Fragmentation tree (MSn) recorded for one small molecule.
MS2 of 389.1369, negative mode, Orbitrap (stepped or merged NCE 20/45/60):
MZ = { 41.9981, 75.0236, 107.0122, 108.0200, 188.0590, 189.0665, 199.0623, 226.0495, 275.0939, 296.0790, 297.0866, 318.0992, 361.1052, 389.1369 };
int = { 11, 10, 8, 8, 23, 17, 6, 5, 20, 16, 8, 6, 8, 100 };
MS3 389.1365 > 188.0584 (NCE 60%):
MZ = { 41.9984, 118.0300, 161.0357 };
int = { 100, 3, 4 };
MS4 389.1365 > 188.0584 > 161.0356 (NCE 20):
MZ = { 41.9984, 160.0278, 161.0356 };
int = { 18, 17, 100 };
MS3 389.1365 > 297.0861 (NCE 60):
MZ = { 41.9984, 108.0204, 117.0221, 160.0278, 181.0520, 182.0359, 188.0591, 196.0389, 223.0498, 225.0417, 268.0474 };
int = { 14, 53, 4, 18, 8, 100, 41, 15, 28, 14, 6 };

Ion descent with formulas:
C20H17N6O3- -(C6H6N)-> C14H11N5O3-
{"adduct": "[M-H]-", "formula": "C20H18N6O3", "smiles": "CCn1c(=O)[nH]c2cc(C(=O)Nc3cnn(Cc4cccnc4)c3)ccc2c1=O"}
